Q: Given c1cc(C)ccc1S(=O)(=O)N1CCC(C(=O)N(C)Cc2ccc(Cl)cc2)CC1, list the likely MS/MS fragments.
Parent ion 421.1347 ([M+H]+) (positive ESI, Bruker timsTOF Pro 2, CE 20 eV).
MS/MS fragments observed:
m_z 124.076, y 20 | m_z 125.016, y 764 | m_z 156.058, y 83 | m_z 184.043, y 76 | m_z 205.064, y 29 | m_z 236.074, y 33 | m_z 238.090, y 367 | m_z 266.085, y 471 | m_z 295.112, y 999 | m_z 421.134, y 709
